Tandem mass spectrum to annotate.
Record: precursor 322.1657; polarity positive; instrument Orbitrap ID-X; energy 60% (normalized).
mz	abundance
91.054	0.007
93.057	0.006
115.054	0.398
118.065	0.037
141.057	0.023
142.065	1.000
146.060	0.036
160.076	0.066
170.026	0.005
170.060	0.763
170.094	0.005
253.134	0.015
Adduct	[M+H]+
Formula	C18H19N5O
Smiles	O=C(c1ccc(-n2cccc2)cc1)N1CCCC1Cn1nccn1
